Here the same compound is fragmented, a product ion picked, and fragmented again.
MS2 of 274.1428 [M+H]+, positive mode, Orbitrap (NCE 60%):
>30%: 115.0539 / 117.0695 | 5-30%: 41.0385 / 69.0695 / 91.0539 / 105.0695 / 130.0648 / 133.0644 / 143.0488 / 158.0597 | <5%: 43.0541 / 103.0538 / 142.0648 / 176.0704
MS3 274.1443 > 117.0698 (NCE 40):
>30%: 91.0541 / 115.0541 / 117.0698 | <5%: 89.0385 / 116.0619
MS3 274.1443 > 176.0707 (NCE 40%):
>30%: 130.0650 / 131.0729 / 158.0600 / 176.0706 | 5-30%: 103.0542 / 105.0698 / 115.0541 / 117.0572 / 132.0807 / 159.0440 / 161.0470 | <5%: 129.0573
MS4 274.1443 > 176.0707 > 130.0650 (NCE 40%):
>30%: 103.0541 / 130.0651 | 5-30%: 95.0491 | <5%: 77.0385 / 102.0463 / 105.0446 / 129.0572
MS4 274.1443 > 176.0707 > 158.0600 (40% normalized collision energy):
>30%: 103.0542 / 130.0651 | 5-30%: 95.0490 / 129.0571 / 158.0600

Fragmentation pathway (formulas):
C16H20NO3+ -(C7H11NO3)-> C9H9+
C16H20NO3+ -(C6H10O)-> C10H10NO2+ -(CH2O2)-> C9H8N+
C16H20NO3+ -(C6H10O)-> C10H10NO2+ -(H2O)-> C10H8NO+
Deduce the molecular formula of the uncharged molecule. C16H19NO3
Molecular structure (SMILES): CCC1(C(=O)N2CCc3c(cccc3C(=O)O)C2)CC1
